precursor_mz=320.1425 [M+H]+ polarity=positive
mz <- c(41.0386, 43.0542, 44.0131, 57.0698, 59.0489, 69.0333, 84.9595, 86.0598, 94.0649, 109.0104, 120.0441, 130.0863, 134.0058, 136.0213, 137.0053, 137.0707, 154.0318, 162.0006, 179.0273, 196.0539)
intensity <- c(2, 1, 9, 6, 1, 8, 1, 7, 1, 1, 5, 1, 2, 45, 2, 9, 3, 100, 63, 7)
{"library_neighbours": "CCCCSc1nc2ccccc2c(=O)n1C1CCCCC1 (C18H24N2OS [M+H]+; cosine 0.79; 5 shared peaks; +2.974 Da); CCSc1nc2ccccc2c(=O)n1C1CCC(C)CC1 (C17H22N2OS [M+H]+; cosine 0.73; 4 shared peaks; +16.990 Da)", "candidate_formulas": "C15H23ClFNO3 (+0.5 ppm), C16H21N3O2S (-0.7 ppm), C11H22ClN7S (+2.0 ppm), C16H18F5N (-2.2 ppm), C13H22FN3O3S (-4.3 ppm); 22 CHNOPSFCl formulas within 5 ppm", "formula": "C16H21N3O2S", "fragments": "196.0539 C8H10N3OS+, 179.0273 C8H7N2OS+, 162.0006 C8H4NOS+, 137.0707 C7H9N2O+, 136.0213 C7H6NS+, 86.0598 C4H8NO+, 69.0333 C4H5O+, 44.0131 CH2NO+", "name": "N-tert-butyl-4-{[(cyclopropylcarbonyl)carbamothioyl]amino}benzamide", "smiles": "CC(C)(C)NC(=O)c1ccc(NC(=S)NC(=O)C2CC2)cc1", "instrument": "Orbitrap ID-X", "collision_energy": "NCE 60"}
